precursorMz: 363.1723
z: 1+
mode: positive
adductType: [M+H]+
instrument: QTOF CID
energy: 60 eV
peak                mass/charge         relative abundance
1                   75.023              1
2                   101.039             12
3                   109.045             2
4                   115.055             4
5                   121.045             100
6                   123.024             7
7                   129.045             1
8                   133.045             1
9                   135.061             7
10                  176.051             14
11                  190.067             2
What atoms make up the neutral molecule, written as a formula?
C19H23FN2O4
Does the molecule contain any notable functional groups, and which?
amide, methoxy, benzene ring, aryl fluoride
Structure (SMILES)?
CCOC1CC(NC(=O)CCc2ncc(-c3ccccc3F)o2)C1OC
